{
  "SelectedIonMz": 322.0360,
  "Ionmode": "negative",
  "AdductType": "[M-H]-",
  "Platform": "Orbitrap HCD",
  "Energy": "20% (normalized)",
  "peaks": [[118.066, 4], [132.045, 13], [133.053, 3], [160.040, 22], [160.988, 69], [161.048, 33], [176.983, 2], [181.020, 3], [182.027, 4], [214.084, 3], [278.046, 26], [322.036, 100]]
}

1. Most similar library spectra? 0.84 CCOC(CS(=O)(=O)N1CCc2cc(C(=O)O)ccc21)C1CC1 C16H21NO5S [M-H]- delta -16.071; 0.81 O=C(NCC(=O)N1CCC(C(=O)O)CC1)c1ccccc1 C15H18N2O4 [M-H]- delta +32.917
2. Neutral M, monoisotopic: 323.0439
3. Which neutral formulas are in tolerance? C12H12F3NO4S (-2.0 ppm), C11H10N5O5P (+4.1 ppm), C12H10ClF4N3O (-4.9 ppm), C12H18ClNO3S2 (+5.0 ppm); 41 CHNOPSFCl formulas within 5 ppm
4. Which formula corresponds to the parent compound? C12H12F3NO4S
5. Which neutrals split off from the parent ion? CO2 (carbon dioxide) to 278.046
6. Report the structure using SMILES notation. O=C(O)c1ccc2c(c1)CCN2S(=O)(=O)CCC(F)(F)F
